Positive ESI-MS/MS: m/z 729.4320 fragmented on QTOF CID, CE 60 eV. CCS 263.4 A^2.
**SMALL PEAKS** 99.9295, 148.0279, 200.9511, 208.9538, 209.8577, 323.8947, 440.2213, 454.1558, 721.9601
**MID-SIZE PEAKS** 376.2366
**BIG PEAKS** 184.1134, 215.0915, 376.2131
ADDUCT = [2M+Na]+
NEUTRAL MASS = 353.2216
PRECURSOR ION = C40H54N10NaO2+
FRAGMENTS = 215.0915 C9H12N4NaO+
FORMULA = C20H27N5O
RDBE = 10
GROUPS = urea, benzene ring, pyrimidine
SMILES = CCC1c2ccccc2CCN1C(=O)NCc1cc(C)nc(N(C)C)n1
